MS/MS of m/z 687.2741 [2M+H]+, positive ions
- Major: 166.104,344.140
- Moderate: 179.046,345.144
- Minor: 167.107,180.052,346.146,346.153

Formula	C18H18FN3O3
Fragments	344.140 C18H19FN3O3+
Instrument	Bruker timsTOF Pro 2
Collision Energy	40 eV
Ccs	252.1
